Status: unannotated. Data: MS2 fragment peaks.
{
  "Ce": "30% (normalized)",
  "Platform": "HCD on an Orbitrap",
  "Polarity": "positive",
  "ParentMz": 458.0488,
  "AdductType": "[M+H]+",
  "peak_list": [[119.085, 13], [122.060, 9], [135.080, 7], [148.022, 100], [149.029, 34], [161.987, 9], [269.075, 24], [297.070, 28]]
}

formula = C22H17Cl2N3O2S
name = diflapolin
smiles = Cc1cc(OCc2nc3ccccc3s2)ccc1NC(=O)Nc1ccc(Cl)c(Cl)c1
